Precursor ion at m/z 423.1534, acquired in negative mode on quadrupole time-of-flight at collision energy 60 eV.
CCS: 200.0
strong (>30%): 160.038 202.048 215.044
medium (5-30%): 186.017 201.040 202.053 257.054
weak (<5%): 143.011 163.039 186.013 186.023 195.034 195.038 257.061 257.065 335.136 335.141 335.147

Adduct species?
[M+HCOO]-
Which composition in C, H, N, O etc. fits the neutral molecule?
C20H21F3N2O2
Interpret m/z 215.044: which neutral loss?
C12H16O3
double_bond_equivalents:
10
Canonical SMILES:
CC(=O)Nc1cc(C(=O)NCC(C)(C)c2ccccc2)cc(C(F)(F)F)c1
